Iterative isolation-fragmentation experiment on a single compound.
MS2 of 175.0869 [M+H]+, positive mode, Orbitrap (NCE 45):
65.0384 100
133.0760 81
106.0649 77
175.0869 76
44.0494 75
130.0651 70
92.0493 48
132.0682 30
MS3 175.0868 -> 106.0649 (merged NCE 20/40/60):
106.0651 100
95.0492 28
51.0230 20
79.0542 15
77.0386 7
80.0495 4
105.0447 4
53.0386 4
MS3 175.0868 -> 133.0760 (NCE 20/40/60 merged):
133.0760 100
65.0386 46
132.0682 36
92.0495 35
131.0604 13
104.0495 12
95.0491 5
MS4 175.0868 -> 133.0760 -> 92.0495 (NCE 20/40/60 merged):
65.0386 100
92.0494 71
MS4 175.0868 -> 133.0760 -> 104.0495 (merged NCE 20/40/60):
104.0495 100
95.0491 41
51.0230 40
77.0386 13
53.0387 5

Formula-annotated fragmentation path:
C10H11N2O+ -(C3H3NO)-> C7H8N+
C10H11N2O+ -(C2H2O)-> C8H9N2+ -(C2H3N)-> C6H6N+
C10H11N2O+ -(C2H2O)-> C8H9N2+ -(CH3N)-> C7H6N+
From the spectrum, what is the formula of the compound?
C10H10N2O
Likely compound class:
Pyrazolines
NPClassifier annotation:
Alkaloids / Anthranilic acid alkaloids / Quinazoline alkaloids
Compound:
edaravone
Output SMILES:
CC1=NN(c2ccccc2)C(=O)C1
